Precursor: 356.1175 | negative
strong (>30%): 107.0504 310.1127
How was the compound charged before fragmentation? [M+HCOO]-. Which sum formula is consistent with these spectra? C15H21NO4S. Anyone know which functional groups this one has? amide, sulfone, benzene ring. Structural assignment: Cc1ccc(OCCNC(=O)CC2CCS(=O)(=O)C2)cc1. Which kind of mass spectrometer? Bruker timsTOF Pro 2. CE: 20 eV. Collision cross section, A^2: 187.3.
